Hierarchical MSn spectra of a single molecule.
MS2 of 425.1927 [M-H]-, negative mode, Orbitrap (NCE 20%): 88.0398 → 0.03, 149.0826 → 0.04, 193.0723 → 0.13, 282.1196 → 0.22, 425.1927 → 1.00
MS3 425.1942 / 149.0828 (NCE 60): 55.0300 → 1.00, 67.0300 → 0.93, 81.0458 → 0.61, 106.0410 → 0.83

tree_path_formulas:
C21H25N6O4-, minus C14H16N2O4 gives C7H9N4-
Q: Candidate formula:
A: C21H26N6O4
Q: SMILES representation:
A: Cc1[nH]c2ccccc2c1CC(NC(=O)C(N)Cc1cnc[nH]1)C(=O)NC(C)C(=O)O
Q: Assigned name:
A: His-[D-2-ME-Trp]-Ala
